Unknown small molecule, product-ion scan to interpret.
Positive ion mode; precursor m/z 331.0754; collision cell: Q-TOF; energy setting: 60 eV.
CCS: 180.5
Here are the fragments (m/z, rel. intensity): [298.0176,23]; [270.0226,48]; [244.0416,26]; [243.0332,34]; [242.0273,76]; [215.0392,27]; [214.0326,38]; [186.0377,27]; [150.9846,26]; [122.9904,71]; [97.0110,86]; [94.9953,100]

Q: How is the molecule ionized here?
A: [M+H]+
Q: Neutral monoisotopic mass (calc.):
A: 330.0674
Q: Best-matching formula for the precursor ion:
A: C16H15N2O4S+
Q: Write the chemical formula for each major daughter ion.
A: 298.0176 C15H8NO4S+, 270.0226 C14H8NO3S+, 244.0416 C13H10NO2S+, 242.0273 C13H8NO2S+, 186.0377 C11H8NS+
Q: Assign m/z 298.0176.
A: C15H8NO4S+
Q: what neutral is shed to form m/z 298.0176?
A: CH7N
Q: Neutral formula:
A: C16H14N2O4S
Q: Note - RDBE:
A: 11
Q: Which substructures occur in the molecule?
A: amide; methoxy; benzene ring; furan; thiazole
Q: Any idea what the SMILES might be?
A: O(C)c1cc(-c2nc(-c3cc(C(N)=O)co3)cs2)ccc1OC
